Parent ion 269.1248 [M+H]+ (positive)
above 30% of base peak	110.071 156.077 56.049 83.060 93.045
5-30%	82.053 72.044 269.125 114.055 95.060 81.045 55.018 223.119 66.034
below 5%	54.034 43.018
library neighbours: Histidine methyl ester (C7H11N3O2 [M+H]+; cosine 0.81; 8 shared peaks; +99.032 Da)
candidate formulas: C11H16N4O4 (+1.4 ppm), C12H12N8 (-3.6 ppm), C14H15F3N2 (-4.5 ppm), C9H21N2O5P (-4.8 ppm); 8 CHNOPSFCl formulas within 5 ppm
formula: C11H16N4O4
fragments: 156.077 C6H10N3O2+, 114.055 C5H8NO2+, 110.071 C5H8N3+, 93.045 C5H5N2+, 83.060 C4H7N2+, 82.053 C4H6N2+, 72.044 C3H6NO+, 56.049 C3H6N+
diagnostic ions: 110.071 = histidine immonium
class: Hybrid peptides
groups: carboxylic acid; amide; imidazole
smiles: c1ncc(CC(NC(=O)CCNC(C)=O)C(=O)O)[nH]1
name: Acetylcarnosine
instrument: Orbitrap ID-X, MSn scans merged into one pseudo-MS2
collision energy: stepped or merged NCE 20/30/40/60
